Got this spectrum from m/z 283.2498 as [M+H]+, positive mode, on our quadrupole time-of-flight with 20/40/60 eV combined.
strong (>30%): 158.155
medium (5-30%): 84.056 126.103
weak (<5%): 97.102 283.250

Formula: C15H30N4O
Smiles: CCCn1c(C)nnc1CN(C)C(CO)CC(C)(C)C
